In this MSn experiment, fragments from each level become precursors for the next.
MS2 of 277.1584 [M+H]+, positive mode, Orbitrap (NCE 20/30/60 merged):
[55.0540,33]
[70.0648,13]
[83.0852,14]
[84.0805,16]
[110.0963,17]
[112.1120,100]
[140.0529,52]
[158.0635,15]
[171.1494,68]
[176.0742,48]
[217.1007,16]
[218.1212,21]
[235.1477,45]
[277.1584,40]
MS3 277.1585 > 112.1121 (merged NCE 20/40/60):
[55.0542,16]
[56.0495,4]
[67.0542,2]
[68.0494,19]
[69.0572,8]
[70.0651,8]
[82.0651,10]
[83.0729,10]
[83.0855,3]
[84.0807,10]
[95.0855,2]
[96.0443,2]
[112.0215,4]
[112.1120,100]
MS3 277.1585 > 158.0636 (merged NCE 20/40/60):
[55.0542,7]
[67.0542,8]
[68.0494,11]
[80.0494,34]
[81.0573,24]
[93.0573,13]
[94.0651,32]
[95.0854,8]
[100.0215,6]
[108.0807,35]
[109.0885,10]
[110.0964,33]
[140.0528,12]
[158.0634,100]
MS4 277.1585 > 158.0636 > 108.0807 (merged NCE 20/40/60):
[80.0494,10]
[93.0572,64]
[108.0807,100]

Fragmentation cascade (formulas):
C12H25N2O3S+ -(C5H11NO3S)-> C7H14N+
C12H25N2O3S+ -(C5H13NO2)-> C7H12NOS+ -(H2OS)-> C7H10N+
What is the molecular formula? C12H24N2O3S
Structure, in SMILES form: CCC1CN(S(=O)(=O)C(C)C)CCC1NC(C)=O
